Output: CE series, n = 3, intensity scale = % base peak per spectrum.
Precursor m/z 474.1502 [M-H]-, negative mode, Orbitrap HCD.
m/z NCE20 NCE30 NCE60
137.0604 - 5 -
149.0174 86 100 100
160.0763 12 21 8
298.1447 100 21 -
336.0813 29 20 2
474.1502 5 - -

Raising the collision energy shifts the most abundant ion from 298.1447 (C18H20NO3-) to 149.0174 (C7H5N2S-).
FORMULA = C26H25N3O4S
SMILES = COc1ccc(C2C(C(=O)Nc3nc4ccccc4s3)=C(C)NC3=C2C(=O)CCC3)c(OC)c1
NAME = N-(1,3-BENZOTHIAZOL-2-YL)-4-(2,4-DIMETHOXYPHENYL)-2-METHYL-5-OXO-1,4,5,6,7,8-HEXAHYDROQUINOLINE-3-CARBOXAMIDE
